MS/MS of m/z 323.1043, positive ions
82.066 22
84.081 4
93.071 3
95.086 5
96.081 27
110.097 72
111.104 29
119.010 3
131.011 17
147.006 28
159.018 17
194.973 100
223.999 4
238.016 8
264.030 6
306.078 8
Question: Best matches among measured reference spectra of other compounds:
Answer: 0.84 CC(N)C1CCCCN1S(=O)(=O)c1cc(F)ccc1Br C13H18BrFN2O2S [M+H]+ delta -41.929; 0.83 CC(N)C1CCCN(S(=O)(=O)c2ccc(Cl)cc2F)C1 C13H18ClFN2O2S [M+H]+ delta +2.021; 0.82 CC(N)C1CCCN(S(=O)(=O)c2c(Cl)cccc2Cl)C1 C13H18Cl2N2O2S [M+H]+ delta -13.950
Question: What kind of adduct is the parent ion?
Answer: [M+H]+
Question: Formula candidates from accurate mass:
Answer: C16H19FN2S2 (-1.1 ppm), C13H17F3N2O2S (+2.3 ppm), C15H16ClFN4O (-8.2 ppm); 71 CHNOPSFCl formulas within 10 ppm
Question: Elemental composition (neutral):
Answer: C13H17F3N2O2S
Question: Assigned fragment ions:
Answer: 194.973 C6H2F3O2S+, 111.104 C7H13N+, 110.097 C7H12N+, 96.081 C6H10N+, 82.066 C5H8N+
Question: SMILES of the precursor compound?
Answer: CC(N)C1CCCCN1S(=O)(=O)c1ccc(F)c(F)c1F
Question: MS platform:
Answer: Bruker timsTOF Pro 2
Question: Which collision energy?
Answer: 40 eV
Question: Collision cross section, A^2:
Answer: 165.7
